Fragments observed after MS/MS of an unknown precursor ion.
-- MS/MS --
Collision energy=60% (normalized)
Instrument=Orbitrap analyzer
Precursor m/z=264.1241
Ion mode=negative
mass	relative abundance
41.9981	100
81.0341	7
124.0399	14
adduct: [M-H]-
formula: C14H19NO4
smiles: Cc1occc1C(=O)NC1CCCCCC1C(=O)O
